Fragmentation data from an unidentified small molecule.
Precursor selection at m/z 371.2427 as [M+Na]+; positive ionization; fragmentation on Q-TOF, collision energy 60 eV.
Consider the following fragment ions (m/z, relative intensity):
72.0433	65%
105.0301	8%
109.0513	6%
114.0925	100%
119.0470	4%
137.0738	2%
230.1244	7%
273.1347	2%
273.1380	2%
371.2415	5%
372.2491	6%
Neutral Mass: 348.2525
Precursor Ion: C19H32N4NaO2+
Fragments: 114.0925 C6H12NO+, 105.0301 C5H6NaO+, 72.0433 C3H6NO+
Formula: C19H32N4O2
Rdbe: 6
Groups: amide, pyrazole
Smiles: CC(C)C1CCC(C(=O)Nc2ccn(CCCC(=O)N(C)C)n2)CC1
Name: (1r,4r)-N-{1-[3-(dimethylcarbamoyl)propyl]-1H-pyrazol-3-yl}-4-(propan-2-yl)cyclohexane-1-carboxamide
